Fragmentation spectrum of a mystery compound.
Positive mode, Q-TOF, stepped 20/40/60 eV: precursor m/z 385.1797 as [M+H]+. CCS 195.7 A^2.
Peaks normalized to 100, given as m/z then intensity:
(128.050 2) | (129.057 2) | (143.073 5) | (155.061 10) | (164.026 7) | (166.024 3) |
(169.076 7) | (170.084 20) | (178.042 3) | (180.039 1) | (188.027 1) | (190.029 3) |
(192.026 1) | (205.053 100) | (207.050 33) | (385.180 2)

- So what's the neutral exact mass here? 384.1717
- Molecular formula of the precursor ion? C21H26ClN4O+
- Determine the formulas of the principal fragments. 205.053 C11H10ClN2+, 170.084 C11H10N2+, 169.076 C11H9N2+, 155.061 C10H7N2+
- Suggest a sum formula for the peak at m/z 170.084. C11H10N2+
- Which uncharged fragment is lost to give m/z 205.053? C10H16N2O
- Provide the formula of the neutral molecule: C21H25ClN4O
- Rings/DBs: 11
- Present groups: urea; benzene ring; pyrrolidine; pyrazole; aryl chloride
- Enter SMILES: Cn1ccc(C(NC(=O)N2CC3C4CCC(C4)C3C2)c2ccc(Cl)cc2)n1
